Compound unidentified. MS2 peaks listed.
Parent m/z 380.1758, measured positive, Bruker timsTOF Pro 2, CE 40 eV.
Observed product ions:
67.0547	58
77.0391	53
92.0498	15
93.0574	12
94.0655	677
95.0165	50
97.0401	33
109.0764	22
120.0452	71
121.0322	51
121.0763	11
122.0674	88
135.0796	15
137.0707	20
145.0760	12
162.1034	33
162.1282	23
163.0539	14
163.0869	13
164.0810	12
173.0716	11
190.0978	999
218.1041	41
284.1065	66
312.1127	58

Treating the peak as [M+H]+ leaves a neutral of 380.1758 - 1.0073 = 379.1685 Da.
With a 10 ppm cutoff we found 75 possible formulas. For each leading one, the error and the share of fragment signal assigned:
C17H22F5N3O +0.6 ppm, 96%
C17H25N5O3S +1.9 ppm, 99%
C11H26N9O2PS +4.6 ppm, 98%
Rather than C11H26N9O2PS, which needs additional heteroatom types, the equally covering C17H25N5O3S is selected (+1.9 ppm, RDBE 8).
Formulas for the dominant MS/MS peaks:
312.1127 C12H18N5O3S+, loss of C5H8
121.0322 C4H9O2S+, loss of C13H17N5O
120.0452 C7H6NO+, loss of C10H20N4O2S
95.0165 C2H7O2S+, loss of C15H19N5O
67.0547 C5H7+, loss of C12H19N5O3S
Correct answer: CCS(=O)(=O)CCc1noc(C2CCc3nnn(C4CCCC4)c3C2)n1 with formula C17H25N5O3S
